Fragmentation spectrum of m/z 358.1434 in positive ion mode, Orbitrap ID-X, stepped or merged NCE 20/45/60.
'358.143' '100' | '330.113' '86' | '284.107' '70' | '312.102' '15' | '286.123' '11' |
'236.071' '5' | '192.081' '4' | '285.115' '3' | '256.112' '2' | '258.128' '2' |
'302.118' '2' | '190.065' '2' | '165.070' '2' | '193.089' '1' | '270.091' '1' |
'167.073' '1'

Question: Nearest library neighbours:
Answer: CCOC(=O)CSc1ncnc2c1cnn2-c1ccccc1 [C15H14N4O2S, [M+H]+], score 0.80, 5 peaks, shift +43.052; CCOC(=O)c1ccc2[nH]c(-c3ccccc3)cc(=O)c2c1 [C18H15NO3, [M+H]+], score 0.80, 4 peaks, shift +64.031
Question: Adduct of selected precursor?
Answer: [M+H]+
Question: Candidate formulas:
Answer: C23H19NO3 (-1.0 ppm), C12H21F6NO4 (-3.8 ppm), C20H20FNO4 (-4.2 ppm); 36 CHNOPSFCl formulas within 5 ppm
Question: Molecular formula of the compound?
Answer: C23H19NO3
Question: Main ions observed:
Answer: 330.113 C21H16NO3+, 312.102 C21H14NO2+, 286.123 C20H16NO+, 284.107 C20H14NO+, 236.071 C15H10NO2+
Question: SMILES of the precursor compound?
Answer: CCOC(=O)Cc1cc(-c2ccccc2O)nc2ccc3ccccc3c12
